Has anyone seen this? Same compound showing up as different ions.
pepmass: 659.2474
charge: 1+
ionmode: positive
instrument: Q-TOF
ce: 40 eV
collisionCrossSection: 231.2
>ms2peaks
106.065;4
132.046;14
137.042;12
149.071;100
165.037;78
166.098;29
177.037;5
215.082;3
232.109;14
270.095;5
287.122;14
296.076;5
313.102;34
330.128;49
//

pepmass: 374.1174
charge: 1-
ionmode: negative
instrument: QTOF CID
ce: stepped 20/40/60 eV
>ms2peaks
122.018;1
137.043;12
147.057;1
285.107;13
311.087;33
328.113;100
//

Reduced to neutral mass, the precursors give 329.1201 from 659.2474 as [2M+H]+, 329.1192 from 374.1174 as [M+HCOO]-.
- Empirical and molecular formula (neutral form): C17H19N3O2S
- MS2 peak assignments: from the [2M+H]+ precursor, 232.109 C12H14N3O2+, 166.098 C8H12N3O+, 165.037 C9H9OS+, 149.071 C8H9N2O+, 132.046 C8H6NO+
- Elucidated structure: O=C(NCc1cccc(NC(N)=O)c1)C1CC1c1ccc(C)s1
